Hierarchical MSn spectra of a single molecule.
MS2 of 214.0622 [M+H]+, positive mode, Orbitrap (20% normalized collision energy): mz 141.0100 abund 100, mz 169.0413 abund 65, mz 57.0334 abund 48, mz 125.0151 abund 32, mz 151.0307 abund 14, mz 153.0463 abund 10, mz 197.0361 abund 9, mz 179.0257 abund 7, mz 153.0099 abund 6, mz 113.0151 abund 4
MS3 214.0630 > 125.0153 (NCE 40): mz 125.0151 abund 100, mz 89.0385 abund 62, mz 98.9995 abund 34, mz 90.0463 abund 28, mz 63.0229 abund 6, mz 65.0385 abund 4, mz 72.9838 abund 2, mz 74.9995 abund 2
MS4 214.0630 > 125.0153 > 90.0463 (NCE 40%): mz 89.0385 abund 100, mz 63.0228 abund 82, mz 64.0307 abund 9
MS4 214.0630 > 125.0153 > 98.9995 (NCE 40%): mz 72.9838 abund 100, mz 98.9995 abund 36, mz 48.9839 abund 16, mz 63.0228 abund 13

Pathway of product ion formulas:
C10H13ClNO2+ -(C3H7NO2)-> C7H6Cl+ -(Cl)-> C7H6+
C10H13ClNO2+ -(C3H7NO2)-> C7H6Cl+ -(C2H2)-> C5H4Cl+
1. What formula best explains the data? C10H12ClNO2
2. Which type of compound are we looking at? Carboxylic acids and derivatives
3. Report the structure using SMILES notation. CCC(N)(C(=O)O)c1cccc(Cl)c1
4. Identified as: 2-amino-2-(3-chlorophenyl)butanoic acid
